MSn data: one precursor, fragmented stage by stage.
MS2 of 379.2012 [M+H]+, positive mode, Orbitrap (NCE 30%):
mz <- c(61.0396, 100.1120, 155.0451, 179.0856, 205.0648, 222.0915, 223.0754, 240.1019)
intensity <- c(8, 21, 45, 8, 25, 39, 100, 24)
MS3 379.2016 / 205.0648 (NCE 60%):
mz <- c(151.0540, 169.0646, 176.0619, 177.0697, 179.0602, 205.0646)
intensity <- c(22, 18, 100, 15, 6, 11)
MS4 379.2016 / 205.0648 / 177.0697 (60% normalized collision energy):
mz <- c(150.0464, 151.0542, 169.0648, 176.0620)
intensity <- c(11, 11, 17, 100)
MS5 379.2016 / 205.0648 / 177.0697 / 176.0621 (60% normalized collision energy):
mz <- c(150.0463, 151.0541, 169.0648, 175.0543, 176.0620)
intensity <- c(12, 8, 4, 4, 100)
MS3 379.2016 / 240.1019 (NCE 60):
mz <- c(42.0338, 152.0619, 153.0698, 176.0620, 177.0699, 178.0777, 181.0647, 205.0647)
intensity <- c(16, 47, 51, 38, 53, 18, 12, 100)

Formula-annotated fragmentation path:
C23H27N2O3+, minus C8H18N2O2 gives C15H9O+, minus CO gives C14H9+, minus H gives C14H8+
C23H27N2O3+, minus C8H13NO gives C15H14NO2+
Formula	C23H26N2O3
Smiles	CC1=C(C(=O)OC2CCCCCC2)C(c2cccc3ccccc23)NC(=O)N1
Name	cycloheptyl 6-methyl-4-(1-naphthyl)-2-oxo-1,2,3,4-tetrahydro-5-pyrimidinecarboxylate
